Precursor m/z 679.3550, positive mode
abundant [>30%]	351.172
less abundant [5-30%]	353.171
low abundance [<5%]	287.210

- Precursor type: [2M+Na]+
- Formula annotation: C16H28N2O3S
- Structural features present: amide, sulfonamide
- In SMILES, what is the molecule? CC(C)CNC(=O)CN1C2CC3CCC2(CS1(=O)=O)C3(C)C
- Which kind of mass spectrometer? Bruker timsTOF Pro 2
- Collision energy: 40 eV
- CCS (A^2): 261.4
